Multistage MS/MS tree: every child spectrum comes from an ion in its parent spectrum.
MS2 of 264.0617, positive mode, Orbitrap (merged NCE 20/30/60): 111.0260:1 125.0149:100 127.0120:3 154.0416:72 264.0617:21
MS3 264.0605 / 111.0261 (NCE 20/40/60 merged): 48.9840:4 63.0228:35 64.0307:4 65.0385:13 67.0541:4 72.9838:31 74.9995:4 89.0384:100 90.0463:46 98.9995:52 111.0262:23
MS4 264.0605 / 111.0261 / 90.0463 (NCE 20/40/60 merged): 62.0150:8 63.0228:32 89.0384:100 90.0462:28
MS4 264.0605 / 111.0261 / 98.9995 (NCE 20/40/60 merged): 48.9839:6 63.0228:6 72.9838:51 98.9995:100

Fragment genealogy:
C14H15ClNS+, minus C8H8ClN gives C6H7S+
{"adduct": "[M+H]+", "formula": "C14H14ClNS", "class": "Organoheterocyclic compounds > Thienopyridines", "smiles": "Clc1ccccc1CN1CCc2sccc2C1", "name": "ticlopidine"}
